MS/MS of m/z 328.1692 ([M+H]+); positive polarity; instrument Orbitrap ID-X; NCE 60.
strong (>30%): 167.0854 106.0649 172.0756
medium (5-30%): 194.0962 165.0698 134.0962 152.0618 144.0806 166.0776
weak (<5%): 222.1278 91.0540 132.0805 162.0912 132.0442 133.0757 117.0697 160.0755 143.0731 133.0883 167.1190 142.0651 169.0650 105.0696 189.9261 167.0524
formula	C23H21NO
smiles	O=C(C(c1ccccc1)c1ccccc1)N1CCCc2ccccc21
